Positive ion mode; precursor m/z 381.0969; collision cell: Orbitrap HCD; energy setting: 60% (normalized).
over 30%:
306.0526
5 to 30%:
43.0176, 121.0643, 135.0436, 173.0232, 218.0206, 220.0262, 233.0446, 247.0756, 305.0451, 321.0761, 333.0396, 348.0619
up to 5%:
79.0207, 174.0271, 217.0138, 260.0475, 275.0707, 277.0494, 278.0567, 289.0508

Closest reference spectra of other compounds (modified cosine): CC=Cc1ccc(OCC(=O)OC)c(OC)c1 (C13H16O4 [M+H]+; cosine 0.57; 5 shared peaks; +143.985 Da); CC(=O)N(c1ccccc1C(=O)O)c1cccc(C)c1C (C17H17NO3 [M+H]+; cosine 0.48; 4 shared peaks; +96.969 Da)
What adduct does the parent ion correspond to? [M+H-H2O]+
State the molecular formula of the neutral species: C21H18O8
Fragment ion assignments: 333.0396 C19H9O6+, 306.0526 C18H10O5+, 305.0451 C18H9O5+, 233.0446 C12H9O5+, 218.0206 C11H6O5+, 173.0232 C10H5O3+, 135.0436 C8H7O2+, 121.0643 C8H9O+
Structural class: Naphthacenes
Structural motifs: ketone; phenol; alcohol; methoxy; benzene ring
Proposed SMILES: COc1cccc2c1C(=O)c1c(O)c3c(c(O)c1C2=O)CC(O)(C(C)=O)CC3O
Proper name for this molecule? Daunomycinone
Where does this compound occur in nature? Streptomyces coeruleorubidus, Streptomyces peucetius
